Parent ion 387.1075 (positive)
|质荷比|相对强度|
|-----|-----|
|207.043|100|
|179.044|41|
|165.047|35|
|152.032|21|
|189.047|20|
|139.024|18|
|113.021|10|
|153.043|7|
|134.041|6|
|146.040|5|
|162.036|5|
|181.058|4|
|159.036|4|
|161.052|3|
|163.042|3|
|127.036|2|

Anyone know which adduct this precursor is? [M+H]+
Calculate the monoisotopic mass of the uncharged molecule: 386.0991
Candidate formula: C19H13F3N4O2
Can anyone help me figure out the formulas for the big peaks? 146.040 C9H5FN+
Assigned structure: O=C1CCc2cc(NC(=O)c3ccn(-c4c(F)cccc4F)n3)c(F)cc2N1
Which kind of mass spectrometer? Bruker timsTOF Pro 2
Which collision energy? 60 eV
CCS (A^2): 197.6
